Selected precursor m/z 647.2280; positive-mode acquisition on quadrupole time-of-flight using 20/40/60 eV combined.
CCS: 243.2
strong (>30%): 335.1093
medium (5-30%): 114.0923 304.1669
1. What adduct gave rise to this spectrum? [2M+Na]+
2. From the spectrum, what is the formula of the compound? C14H15F3N4O
3. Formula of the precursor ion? C28H30F6N8NaO2+
4. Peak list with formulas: 335.1093 C14H15F3N4NaO+
5. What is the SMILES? CC(C)c1c(C(=O)NC)cnn1-c1ccc(C(F)(F)F)cn1
